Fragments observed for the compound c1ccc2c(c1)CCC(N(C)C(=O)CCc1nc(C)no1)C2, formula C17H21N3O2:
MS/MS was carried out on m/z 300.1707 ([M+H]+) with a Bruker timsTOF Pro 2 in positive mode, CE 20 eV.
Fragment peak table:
91.055 0.02
131.086 1.00
139.051 0.30
152.083 0.02
162.129 0.07
170.093 0.26
300.171 0.25
CCS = 175.7
